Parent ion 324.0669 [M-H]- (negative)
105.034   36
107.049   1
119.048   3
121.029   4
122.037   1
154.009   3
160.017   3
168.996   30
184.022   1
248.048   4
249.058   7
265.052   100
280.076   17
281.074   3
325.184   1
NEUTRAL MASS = 325.0732
FORMULA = C13H15N3O5S
RDBE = 8
SMILES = COc1ccc(CC(=O)O)cc1S(=O)(=O)Nc1cnn(C)c1
INSTRUMENT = Bruker timsTOF Pro 2
COLLISION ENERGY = stepped 20/40/60 eV
CCS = 175.2
